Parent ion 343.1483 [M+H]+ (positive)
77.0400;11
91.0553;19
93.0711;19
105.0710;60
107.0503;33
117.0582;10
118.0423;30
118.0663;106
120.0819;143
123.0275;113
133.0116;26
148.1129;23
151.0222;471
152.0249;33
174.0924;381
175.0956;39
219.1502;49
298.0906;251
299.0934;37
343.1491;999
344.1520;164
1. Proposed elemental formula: C19H22N2O2S
2. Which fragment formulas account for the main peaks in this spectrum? 298.0906 C17H16NO2S+, 174.0924 C11H12NO+, 151.0222 C8H7OS+, 123.0275 C7H7S+, 120.0819 C8H10N+
3. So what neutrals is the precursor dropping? C2H7N (dimethylamine or ethylamine) to 298.0906
4. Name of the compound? N-({2-[(dimethylamino)methyl]phenyl}methyl)-2,3-dihydro-1,4-benzoxathiine-2-carboxamide
5. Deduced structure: CN(C)Cc1ccccc1CNC(=O)C1CSc2ccccc2O1
6. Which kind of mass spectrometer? Bruker timsTOF Pro 2
7. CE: 20/40/60 eV combined
8. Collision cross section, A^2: 174.6
